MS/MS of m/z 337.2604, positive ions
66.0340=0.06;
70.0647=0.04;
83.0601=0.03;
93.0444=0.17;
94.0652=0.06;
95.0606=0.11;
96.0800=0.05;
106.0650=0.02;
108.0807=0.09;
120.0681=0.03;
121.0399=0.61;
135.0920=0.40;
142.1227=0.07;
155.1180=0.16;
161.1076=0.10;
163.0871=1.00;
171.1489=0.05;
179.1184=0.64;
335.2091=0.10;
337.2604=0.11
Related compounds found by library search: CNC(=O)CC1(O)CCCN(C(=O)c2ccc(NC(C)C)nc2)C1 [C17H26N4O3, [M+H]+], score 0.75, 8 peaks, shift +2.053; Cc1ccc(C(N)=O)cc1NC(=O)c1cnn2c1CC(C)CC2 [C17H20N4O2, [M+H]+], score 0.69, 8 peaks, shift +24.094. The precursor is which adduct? [M+H]+. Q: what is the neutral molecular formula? C18H32N4O2. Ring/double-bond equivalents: 5. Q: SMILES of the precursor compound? Cn1cc(C2OCCCC2CNCCN2CCOCC2(C)C)cn1. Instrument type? Bruker timsTOF Pro 2. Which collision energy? 20/40/60 eV combined. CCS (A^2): 185.8.
